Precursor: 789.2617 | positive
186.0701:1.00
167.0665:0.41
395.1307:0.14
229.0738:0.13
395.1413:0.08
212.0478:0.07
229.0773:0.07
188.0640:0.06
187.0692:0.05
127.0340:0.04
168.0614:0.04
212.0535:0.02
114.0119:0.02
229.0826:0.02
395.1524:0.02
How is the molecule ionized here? [2M+H]+. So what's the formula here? C18H20F2N4O2S. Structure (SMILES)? O=C(Nc1nnc(C2CCOCC2)s1)NC1(c2ccc(F)cc2F)CCC1. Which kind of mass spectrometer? Bruker timsTOF Pro 2. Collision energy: 60 eV. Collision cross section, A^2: 284.3.
